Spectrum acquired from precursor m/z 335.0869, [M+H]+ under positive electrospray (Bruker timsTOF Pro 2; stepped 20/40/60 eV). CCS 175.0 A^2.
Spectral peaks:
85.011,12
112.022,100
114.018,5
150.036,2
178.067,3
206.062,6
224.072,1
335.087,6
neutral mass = 334.0787
precursor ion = C16H16FN2O3S+
formula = C16H15FN2O3S
groups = ester, lactam, benzene ring, thiazole, aryl fluoride
smiles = Cc1ncsc1COC(=O)c1cc(N2CCCC2=O)ccc1F
